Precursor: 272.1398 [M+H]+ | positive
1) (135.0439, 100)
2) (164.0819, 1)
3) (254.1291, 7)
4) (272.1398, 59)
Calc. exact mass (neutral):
271.1321
Formula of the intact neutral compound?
C15H17N3O2
Losses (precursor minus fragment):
H2O (water) to 254.1291
Which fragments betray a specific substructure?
135.0439 = methylenedioxybenzyl or methoxybenzoyl
Functional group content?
amide; methoxy; benzene ring; pyrazole
SMILES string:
COc1ccccc1C(=O)Nc1n[nH]c(C2CC2)c1C
MS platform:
Orbitrap ID-X
CE:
20% (normalized)
